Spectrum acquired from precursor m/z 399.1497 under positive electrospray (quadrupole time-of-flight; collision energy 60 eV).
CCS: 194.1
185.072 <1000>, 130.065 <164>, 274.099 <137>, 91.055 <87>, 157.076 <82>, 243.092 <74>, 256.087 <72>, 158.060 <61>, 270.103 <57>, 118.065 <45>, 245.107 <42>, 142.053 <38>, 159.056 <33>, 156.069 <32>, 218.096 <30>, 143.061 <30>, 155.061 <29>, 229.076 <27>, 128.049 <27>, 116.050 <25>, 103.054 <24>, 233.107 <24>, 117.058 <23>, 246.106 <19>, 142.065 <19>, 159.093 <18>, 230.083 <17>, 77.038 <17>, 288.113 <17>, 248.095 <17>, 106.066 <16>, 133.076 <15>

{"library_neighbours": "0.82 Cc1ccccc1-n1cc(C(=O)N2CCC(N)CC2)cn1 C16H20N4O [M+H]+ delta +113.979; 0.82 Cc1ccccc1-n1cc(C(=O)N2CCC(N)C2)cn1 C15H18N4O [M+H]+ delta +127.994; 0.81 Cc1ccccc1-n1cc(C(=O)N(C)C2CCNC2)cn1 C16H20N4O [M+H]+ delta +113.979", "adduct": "[M+H]+", "formula": "C20H22N4O3S", "fragments": "274.099 C17H12N3O+; 256.087 C17H10N3+; 185.072 C11H9N2O+; 157.076 C10H9N2+; 91.055 C7H7+", "rdbe": "12", "groups": "amide; sulfonamide; benzene ring; pyrazole", "name": "N-[5-(dimethylsulfamoyl)-2-methylphenyl]-1-(2-methylphenyl)-1H-pyrazole-4-carboxamide", "smiles": "c1(NC(=O)c2cnn(-c3ccccc3C)c2)cc(S(=O)(=O)N(C)C)ccc1C"}
